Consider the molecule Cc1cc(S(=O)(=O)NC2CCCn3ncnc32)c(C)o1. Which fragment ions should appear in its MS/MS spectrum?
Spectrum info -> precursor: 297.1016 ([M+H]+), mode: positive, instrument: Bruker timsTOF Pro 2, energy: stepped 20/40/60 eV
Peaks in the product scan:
68.050 | 3 <C4H6N+>;
95.050 | 12 <C6H7O+>;
111.045 | 6;
122.072 | 100 <C6H8N3+>;
159.012 | 7 <C6H7O3S+>;
185.050 | 2 <C6H9N4OS+>;
297.102 | 41 <C12H17N4O3S+>
